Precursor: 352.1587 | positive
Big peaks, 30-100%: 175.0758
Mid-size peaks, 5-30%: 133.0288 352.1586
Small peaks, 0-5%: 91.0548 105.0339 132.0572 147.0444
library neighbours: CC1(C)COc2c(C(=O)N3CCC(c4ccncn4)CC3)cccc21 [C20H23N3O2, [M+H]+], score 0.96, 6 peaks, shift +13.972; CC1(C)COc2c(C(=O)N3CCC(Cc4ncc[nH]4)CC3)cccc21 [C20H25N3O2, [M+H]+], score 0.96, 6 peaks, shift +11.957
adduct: [M+H]+
candidate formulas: C8H21ClF3N9O (+1.3 ppm), C18H25NO4S (+2.8 ppm), C16H27F2NOS2 (+3.4 ppm), C13H26ClN5O2S (+5.3 ppm); 53 CHNOPSFCl formulas within 10 ppm
formula: C18H25NO4S
fragments: 175.0758 C11H11O2+, 133.0288 C8H5O2+, 105.0339 C7H5O+
smiles: S(C)(=O)(=O)CC1CCCCN1C(=O)c1cccc2c1OCC2(C)C
instrument: Bruker timsTOF Pro 2
collision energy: 20/40/60 eV combined
ccs: 178.1
